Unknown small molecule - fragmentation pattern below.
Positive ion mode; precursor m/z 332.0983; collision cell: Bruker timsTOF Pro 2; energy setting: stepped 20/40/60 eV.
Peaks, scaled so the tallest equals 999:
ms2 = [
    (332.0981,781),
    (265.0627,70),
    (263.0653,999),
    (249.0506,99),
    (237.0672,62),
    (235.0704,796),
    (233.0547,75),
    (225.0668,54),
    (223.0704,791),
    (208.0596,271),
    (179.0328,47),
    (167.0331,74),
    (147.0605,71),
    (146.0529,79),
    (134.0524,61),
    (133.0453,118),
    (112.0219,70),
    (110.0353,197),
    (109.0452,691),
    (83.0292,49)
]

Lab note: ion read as [M+H]+, so M = 332.0983 - 1.0073 = 331.0910 Da.
For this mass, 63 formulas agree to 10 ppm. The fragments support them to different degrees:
C12H15F2N5O2S -1.3 ppm, 100%
C10H9F4N9 -2.1 ppm, 98%
C15H14FN5OS +2.2 ppm, 100%
C13H16F2N3O3P +3.9 ppm, 100%
C12H12F3N5O3 +5.4 ppm, 98%
Tied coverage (C15H14FN5OS / C12H15F2N5O2S). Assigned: C15H14FN5OS | +2.2 ppm | RDBE 11
Fragment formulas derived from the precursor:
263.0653 C13H12FN2OS+, loss of C2H3N3
249.0506 C12H10FN2OS+, loss of C3H5N3
235.0704 C12H12FN2S+, loss of C3H3N3O
233.0547 C12H10FN2S+, loss of C3H5N3O
223.0704 C11H12FN2S+, loss of C4H3N3O
208.0596 C11H11FNS+, loss of C4H4N4O
112.0219 C5H6NS+, loss of C10H9FN4O
110.0353 C4H4N3O+, loss of C11H11FN2S
109.0452 C7H6F+, loss of C8H9N5OS; fluorobenzyl
Everything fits Cc1nc(NC(=O)Cn2cncn2)sc1Cc1cccc(F)c1, a C15H14FN5OS molecule.
